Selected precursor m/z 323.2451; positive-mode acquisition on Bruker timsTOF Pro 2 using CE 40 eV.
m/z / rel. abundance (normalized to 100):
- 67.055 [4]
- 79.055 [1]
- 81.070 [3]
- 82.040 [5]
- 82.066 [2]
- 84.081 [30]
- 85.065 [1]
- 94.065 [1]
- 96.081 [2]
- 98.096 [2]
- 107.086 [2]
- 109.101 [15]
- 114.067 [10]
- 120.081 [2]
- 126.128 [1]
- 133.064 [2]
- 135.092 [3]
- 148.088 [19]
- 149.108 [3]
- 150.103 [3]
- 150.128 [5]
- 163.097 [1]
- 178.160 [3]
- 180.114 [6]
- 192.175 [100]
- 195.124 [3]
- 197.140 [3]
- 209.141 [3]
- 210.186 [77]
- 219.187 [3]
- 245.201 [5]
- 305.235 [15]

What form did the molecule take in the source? [M+H]+. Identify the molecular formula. C17H30N4O2. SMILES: COCc1n[nH]c(C2CCCCN2CC2(O)CCC(C)CC2)n1.
